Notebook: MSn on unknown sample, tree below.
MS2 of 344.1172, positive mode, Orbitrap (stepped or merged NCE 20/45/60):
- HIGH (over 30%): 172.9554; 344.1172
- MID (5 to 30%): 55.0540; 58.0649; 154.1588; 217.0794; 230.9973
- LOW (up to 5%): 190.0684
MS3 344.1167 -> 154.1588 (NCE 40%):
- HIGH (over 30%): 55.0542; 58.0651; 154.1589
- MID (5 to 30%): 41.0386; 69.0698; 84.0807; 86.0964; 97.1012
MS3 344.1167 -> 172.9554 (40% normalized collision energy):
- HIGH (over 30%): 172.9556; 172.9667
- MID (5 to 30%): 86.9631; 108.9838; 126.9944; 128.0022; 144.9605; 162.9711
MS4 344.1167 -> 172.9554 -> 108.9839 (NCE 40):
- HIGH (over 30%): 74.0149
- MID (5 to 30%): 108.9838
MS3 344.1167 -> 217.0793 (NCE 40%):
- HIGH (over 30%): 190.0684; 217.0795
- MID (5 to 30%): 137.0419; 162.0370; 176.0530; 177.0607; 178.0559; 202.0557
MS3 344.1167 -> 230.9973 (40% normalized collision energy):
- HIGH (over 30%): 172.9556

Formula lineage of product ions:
C17H24Cl2NO2+ -(C7H4Cl2O2)-> C10H20N+
C17H24Cl2NO2+ -(C10H21NO)-> C7H3Cl2O+ -(CHClO)-> C6H2Cl+
C17H24Cl2NO2+ -(C7H15N)-> C10H9Cl2O2+
In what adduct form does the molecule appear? [M+H]+. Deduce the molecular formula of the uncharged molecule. C17H23Cl2NO2. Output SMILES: CC(CN1C(C)CCCC1C)OC(=O)c1ccc(Cl)cc1Cl.
